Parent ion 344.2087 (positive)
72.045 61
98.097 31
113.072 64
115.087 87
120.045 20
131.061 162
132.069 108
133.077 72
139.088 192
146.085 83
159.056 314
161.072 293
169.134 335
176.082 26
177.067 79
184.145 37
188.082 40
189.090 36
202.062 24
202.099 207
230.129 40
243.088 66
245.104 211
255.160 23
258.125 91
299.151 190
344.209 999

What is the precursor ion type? [M+H]+. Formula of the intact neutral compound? C18H25N5O2. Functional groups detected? amide; urea; pyridine; piperazine; imidazole. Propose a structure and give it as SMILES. Cc1ncc2ccc(C(=O)N3CCN(C(=O)N(C)C)CC3(C)C)cn12. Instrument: Bruker timsTOF Pro 2. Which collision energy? 40 eV. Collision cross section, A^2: 181.9.
